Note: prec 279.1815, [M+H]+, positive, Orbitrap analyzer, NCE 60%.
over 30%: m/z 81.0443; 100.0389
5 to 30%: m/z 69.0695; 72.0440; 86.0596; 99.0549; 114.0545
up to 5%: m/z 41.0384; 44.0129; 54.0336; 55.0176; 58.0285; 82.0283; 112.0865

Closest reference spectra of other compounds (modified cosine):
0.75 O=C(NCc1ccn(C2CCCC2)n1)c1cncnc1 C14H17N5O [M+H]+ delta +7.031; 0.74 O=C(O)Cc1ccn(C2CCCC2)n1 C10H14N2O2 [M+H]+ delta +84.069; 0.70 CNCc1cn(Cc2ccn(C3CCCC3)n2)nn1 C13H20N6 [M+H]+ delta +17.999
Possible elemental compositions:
C14H22N4O2 (-0.2 ppm), C14H30OS2 (+1.5 ppm), C9H23ClN8 (+2.9 ppm); 5 CHNOPSFCl formulas within 5 ppm
Chemical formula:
C14H22N4O2
Exercise: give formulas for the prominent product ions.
114.0545 C5H8NO2+; 100.0389 C4H6NO2+; 99.0549 C4H7N2O+; 81.0443 C4H5N2+; 72.0440 C3H6NO+
How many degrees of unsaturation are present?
6
Which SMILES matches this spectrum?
C1CCCC1NC(=O)CCC(=O)N(C)Cc1ccn[nH]1
